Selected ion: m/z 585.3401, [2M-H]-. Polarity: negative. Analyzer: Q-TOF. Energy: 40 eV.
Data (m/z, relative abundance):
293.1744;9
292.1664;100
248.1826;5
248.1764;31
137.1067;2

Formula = C15H23N3O3
Fragments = 292.1664 C15H22N3O3-; 248.1764 C14H22N3O-
Rdbe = 6
Name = 1-(3,5-dimethyl-1-propyl-1H-pyrazole-4-carbonyl)piperidine-3-carboxylic acid
Smiles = CCCn1nc(C)c(C(=O)N2CCCC(C(=O)O)C2)c1C
